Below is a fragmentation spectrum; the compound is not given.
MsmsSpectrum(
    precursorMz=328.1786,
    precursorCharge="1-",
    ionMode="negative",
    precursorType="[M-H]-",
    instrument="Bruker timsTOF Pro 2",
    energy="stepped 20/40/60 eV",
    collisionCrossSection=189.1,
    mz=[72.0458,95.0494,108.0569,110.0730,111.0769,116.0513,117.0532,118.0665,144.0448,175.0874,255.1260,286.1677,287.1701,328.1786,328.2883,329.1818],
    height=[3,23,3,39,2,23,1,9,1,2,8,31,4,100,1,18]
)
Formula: C17H23N5O2
Groups: amide, aniline nitrogen, benzene ring, pyrazole
Smiles: CC(=O)N(C)Cc1ccccc1NCC(=O)Nc1cc(C)nn1C
Name: N-{[2-({[(1,3-dimethyl-1H-pyrazol-5-yl)carbamoyl]methyl}amino)phenyl]methyl}-N-methylacetamide
